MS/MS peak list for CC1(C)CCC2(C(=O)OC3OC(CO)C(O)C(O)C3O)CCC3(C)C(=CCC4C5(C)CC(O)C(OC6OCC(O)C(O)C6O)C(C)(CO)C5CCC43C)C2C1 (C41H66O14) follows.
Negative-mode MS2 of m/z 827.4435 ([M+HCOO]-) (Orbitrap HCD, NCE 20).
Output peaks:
113.024 21
161.045 19
207.050 23
619.384 100
